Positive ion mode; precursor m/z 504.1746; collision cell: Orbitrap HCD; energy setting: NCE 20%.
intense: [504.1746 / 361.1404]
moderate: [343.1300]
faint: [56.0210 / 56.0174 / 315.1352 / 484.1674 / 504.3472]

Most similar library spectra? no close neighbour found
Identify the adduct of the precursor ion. [M+H]+
Formula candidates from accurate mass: C22H27FN7O2PS (+0.9 ppm), C26H20F3N7O (-1.6 ppm), C22H26ClN7O5 (-2.1 ppm), C19H26F5N3O7 (-3.5 ppm); 184 CHNOPSFCl formulas within 5 ppm
Formula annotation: C26H20F3N7O
Known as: NVP-BHG712
Give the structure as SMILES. Cc1ccc(C(=O)Nc2cccc(C(F)(F)F)c2)cc1Nc1nc(-c2cccnc2)nc2c1cnn2C
